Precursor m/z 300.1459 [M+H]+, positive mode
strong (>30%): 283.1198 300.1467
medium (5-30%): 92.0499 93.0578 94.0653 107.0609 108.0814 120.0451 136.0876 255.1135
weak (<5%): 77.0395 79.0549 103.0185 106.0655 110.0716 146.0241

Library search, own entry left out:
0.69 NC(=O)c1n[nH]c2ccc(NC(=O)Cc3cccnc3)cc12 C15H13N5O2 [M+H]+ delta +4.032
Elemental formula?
C15H17N5O2
SMILES:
Cn1nnc2c1CC(C(=O)Nc1ccc(C(N)=O)cc1)CC2
Instrument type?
Bruker timsTOF Pro 2
Collision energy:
20/40/60 eV combined
Collision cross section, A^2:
178.6
